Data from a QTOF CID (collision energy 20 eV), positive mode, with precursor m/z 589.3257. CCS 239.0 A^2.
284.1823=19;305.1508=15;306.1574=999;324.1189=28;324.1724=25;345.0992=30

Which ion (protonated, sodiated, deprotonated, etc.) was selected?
[2M+Na]+
What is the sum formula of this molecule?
C17H21N3O
